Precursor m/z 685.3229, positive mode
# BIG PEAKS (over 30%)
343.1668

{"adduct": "[2M+H]+", "neutral_mass": "342.1580", "formula": "C19H22N2O4", "precursor_ion": "C38H45N4O8+", "fragments": "343.1668 C19H23N2O4+", "instrument": "Bruker timsTOF Pro 2", "collision_energy": "40 eV", "ccs": "252.7"}
